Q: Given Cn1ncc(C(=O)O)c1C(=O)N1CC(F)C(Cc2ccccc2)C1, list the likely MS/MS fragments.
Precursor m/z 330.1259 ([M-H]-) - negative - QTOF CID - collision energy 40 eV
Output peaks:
strong (>30%): 122.036 81.046 184.078 91.056 199.088
medium (5-30%): 156.082 117.034 266.128 122.042 174.069
weak (<5%): 94.030 67.030 127.030 158.062 204.080 218.100
Ion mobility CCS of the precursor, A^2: 176.3
